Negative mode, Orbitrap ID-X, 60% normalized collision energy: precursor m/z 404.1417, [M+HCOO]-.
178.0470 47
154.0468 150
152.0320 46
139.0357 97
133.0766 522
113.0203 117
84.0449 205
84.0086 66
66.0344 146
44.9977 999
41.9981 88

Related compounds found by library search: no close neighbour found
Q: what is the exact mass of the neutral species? 359.1445
So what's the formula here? C19H19F2N3O2
Product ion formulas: 154.0468 C8H6F2N-, 139.0357 C8H5F2-, 133.0766 C8H9N2-, 113.0203 C6H3F2-, 84.0449 C4H6NO-, 84.0086 C3H2NO2-, 66.0344 C4H4N-, 41.9981 CNO-
RDB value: 11
Give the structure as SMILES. O=C(Nc1ccc2c(n1)CCC2)N1CC(O)CC1c1ccc(F)c(F)c1
